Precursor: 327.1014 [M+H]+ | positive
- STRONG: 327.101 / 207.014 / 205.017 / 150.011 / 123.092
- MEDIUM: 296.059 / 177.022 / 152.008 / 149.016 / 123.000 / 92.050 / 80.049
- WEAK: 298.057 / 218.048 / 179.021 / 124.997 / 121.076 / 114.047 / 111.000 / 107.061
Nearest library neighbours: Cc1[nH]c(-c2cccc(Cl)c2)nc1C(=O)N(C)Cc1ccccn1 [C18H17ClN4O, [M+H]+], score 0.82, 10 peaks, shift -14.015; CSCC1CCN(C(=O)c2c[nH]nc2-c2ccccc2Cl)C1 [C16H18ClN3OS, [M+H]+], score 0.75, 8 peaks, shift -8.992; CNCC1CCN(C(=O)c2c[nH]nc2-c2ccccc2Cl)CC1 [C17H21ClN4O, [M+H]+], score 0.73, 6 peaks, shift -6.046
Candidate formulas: C17H15ClN4O (+2.1 ppm), C7H15F5N6OS (-2.1 ppm), C11H16F6O4 (-3.5 ppm); 75 CHNOPSFCl formulas within 10 ppm
Which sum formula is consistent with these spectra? C17H15ClN4O
Which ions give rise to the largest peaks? 296.059 C16H11ClN3O+, 205.017 C10H6ClN2O+, 123.092 C7H11N2+, 92.050 C6H6N+, 80.049 C5H6N+
SMILES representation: CN(Cc1ccccn1)C(=O)c1cc(-c2ccc(Cl)cc2)n[nH]1
MS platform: Bruker timsTOF Pro 2
Collision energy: stepped 20/40/60 eV
Collision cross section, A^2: 180.9
